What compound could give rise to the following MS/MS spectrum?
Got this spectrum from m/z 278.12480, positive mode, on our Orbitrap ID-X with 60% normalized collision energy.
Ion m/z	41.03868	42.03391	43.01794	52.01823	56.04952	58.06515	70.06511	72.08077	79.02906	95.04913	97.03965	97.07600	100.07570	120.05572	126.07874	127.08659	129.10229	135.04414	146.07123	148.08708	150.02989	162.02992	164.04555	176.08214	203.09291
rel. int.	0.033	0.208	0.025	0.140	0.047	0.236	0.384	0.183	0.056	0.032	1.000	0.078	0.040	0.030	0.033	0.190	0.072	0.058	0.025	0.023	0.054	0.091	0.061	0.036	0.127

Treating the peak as [M+H]+ leaves a neutral of 278.12480 - 1.0073 = 277.1175 Da.
Mass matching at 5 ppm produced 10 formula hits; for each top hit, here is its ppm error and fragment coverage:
C12H15N5O3 +0.1 ppm, 100%
C12H23NO2S2 +1.8 ppm, 45%
C7H16ClN9O +3.2 ppm, 98%
C9H16FN5O4 -4.0 ppm, 88%
C7H15F4N5O2 +4.8 ppm, 44%
The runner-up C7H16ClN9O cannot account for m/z 146.07123, which C12H15N5O3 explains as C8H8N3+.
In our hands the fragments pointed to C12H15N5O3: +0.1 ppm, RDBE 8.
So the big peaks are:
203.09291 C10H11N4O+, loss of C2H5NO2
162.02992 C7H4N3O2+, loss of C5H12N2O
127.08659 C6H11N2O+, loss of C6H5N3O2
97.03965 C4H5N2O+, loss of C8H11N3O2
72.08077 C4H10N+, loss of C8H6N4O3
70.06511 C4H8N+, loss of C8H8N4O3
58.06515 C3H8N+, loss of C9H8N4O3
52.01823 C3H2N+, loss of C9H14N4O3
42.03391 C2H4N+, loss of C10H12N4O3
Likely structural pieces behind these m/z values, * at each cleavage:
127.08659 *N1CC(=O)N(C)C(C)C1
72.08077 *CC(C)N(*)C
70.06511 *CC(C)N(*)C
58.06515 *C(C)N(*)C
Final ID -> c1cnc(C(N)=O)c(C(=O)N2CC(=O)N(C)C(C)C2)n1 | C12H15N5O3
